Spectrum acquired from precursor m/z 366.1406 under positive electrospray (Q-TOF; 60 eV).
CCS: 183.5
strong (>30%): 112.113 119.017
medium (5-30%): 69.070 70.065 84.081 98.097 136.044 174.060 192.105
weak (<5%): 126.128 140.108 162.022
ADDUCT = [M+H]+
NEUTRAL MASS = 365.1331
PRECURSOR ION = C15H28NO5S2+
FRAGMENTS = 192.105 C8H18NO2S+, 174.060 C7H12NO2S+, 136.044 C4H10NO2S+, 119.017 C4H7O2S+, 112.113 C7H14N+, 84.081 C5H10N+, 70.065 C4H8N+, 69.070 C5H9+
FORMULA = C15H27NO5S2
RDBE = 3
GROUPS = amide
SMILES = CCCCN(C(=O)CS(=O)(=O)C1CCCC1)C1CCS(=O)(=O)C1
NAME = N-butyl-2-(cyclopentanesulfonyl)-N-(1,1-dioxo-1lambda6-thiolan-3-yl)acetamide
